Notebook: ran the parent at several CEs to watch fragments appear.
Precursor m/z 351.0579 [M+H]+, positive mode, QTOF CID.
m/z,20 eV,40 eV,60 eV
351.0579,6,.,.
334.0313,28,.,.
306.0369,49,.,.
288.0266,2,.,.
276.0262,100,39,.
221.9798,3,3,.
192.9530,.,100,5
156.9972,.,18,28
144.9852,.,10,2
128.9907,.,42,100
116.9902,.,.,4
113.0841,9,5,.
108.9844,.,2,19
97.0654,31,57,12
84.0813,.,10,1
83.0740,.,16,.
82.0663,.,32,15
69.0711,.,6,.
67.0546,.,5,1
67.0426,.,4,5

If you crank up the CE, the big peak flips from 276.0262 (C11H12ClFNO2S+) to 128.9907 (C6H3ClF+).
Annotate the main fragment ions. 334.0313 C13H14ClFNO4S+; 306.0369 C12H14ClFNO3S+; 276.0262 C11H12ClFNO2S+; 192.9530 C6H3ClFO2S+; 128.9907 C6H3ClF+; 108.9844 C6H2Cl+; 97.0654 C6H9O+; 83.0740 C5H9N+
Q: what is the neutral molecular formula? C13H16ClFN2O4S
Resolved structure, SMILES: NC(=O)C1(CNS(=O)(=O)c2cc(Cl)ccc2F)CCOCC1
